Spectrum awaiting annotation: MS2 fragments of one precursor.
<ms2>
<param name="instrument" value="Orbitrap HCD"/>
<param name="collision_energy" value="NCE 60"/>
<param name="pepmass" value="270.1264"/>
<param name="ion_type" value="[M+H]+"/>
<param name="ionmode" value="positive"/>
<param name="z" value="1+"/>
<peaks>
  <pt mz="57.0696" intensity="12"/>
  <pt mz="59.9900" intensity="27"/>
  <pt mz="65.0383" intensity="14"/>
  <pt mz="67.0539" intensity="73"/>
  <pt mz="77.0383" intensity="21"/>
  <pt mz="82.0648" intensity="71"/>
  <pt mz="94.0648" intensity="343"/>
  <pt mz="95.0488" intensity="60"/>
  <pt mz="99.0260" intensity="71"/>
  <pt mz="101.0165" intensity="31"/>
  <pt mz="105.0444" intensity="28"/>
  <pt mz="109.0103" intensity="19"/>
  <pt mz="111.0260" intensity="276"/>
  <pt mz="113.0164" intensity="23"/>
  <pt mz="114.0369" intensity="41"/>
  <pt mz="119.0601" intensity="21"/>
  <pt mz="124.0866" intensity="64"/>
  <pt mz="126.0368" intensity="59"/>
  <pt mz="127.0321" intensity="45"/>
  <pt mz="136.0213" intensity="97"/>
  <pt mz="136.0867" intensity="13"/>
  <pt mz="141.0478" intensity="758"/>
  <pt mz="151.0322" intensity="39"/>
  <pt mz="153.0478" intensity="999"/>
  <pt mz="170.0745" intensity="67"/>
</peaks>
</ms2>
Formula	C12H19N3O2S
Smiles	CC(C)(C)OC(=O)N1CCCC1c1csc(N)n1
